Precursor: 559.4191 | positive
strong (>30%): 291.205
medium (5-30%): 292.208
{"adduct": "[2M+Na]+", "formula": "C15H28N2O2", "instrument": "Bruker timsTOF Pro 2", "collision_energy": "40 eV", "ccs": "247.1"}
